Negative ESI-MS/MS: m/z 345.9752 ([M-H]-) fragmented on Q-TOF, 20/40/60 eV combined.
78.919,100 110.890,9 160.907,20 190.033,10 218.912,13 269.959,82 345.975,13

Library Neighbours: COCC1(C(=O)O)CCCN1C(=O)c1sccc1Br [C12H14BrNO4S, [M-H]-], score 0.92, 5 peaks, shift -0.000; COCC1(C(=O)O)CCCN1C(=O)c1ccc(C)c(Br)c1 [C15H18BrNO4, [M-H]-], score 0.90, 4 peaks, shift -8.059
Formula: C12H14BrNO4S
Smiles: COCC1(C(=O)O)CCCN1C(=O)c1cc(Br)cs1
